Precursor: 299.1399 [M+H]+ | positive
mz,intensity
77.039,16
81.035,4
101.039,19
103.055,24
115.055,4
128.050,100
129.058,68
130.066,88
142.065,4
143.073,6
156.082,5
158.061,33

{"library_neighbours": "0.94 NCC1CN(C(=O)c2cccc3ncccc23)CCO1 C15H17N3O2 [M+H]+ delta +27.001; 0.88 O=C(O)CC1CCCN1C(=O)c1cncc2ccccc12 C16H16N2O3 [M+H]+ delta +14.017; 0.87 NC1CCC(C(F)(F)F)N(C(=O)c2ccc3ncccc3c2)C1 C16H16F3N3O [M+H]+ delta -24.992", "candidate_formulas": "C14H25ClF2S (-2.5 ppm), C17H18N2O3 (+3.0 ppm), C15H20F2N2S (+3.7 ppm); 32 CHNOPSFCl formulas within 10 ppm", "formula": "C17H18N2O3", "fragments": "158.061 C10H8NO+; 130.066 C9H8N+; 129.058 C9H7N+; 128.050 C9H6N+; 77.039 C6H5+", "rdbe": "10", "smiles": "c1ccc2cc(C(=O)N3CCOCC34CCOC4)cnc2c1", "name": "6-(quinoline-3-carbonyl)-2,9-dioxa-6-azaspiro[4.5]decane", "instrument": "Bruker timsTOF Pro 2", "collision_energy": "60 eV"}
